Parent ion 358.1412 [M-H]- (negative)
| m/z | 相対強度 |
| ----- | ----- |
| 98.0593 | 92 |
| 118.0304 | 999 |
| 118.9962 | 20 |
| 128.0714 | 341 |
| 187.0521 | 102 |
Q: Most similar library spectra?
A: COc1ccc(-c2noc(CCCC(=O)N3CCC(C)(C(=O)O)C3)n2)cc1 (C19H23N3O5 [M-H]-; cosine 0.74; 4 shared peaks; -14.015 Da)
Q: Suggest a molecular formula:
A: C18H21N3O5
Q: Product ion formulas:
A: 187.0521 C10H7N2O2-; 128.0714 C6H10NO2-; 118.0304 C7H4NO-; 98.0593 C5H8NO-
Q: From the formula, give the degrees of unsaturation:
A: 10
Q: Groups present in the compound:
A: carboxylic acid; amide; methoxy; benzene ring; pyrrolidine
Q: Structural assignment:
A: o1nc(-c2ccc(OC)cc2)nc1CCC(=O)N1CCC(C)(C(=O)O)C1
Q: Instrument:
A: Bruker timsTOF Pro 2
Q: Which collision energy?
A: 60 eV
Q: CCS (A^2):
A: 194.0
